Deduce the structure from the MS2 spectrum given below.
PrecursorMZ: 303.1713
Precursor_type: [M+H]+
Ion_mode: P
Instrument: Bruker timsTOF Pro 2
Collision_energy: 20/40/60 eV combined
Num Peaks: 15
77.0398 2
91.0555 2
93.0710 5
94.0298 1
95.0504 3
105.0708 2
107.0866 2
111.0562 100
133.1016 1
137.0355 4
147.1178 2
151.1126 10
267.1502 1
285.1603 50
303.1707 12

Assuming [M+H]+, what neutral mass results? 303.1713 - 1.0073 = 302.1640 Da.
Searched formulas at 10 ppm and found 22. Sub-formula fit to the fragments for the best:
C17H22N2O3 +3.2 ppm, 99%
C12H23ClN6O +6.1 ppm, 99%
C11H23N6O2P +6.7 ppm, 100%
C10H19FN8O2 +8.4 ppm, 99%
Tie-break: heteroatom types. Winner C17H22N2O3 (+3.2 ppm, RDBE 8); runner-up C11H23N6O2P needs more element kinds.
Explaining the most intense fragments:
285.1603 C17H21N2O2+, loss of water (H2O)
151.1126 C10H15O+, loss of C7H8N2O2
137.0355 C6H5N2O2+, loss of C11H18O
111.0562 C5H7N2O+, loss of C12H16O2
95.0504 C6H7O+, loss of C11H16N2O2
93.0710 C7H9+, loss of C10H14N2O3
Cleaved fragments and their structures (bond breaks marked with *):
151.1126 *C12CC3CC(C1)CC(O)(C3)C2
137.0355 *C(=O)Nc1cnccc1O
111.0562 *Nc1cnccc1O
These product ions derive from O=C(CC12CC3CC(CC(O)(C3)C1)C2)Nc1cnccc1O, molecular formula C17H22N2O3.
